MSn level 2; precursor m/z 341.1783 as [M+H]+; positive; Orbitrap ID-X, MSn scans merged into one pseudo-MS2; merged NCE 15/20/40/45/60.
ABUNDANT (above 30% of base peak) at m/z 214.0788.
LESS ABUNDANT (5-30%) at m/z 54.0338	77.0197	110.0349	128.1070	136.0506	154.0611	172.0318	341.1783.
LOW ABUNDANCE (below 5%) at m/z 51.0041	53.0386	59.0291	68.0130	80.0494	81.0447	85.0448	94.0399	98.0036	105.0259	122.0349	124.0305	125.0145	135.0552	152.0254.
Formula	C16H22F2N4O2
Precursor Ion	C16H23F2N4O2+
Smiles	c1nn2c(c1C(=O)N1CCOC3CCCC31)NC(C)CC2C(F)F
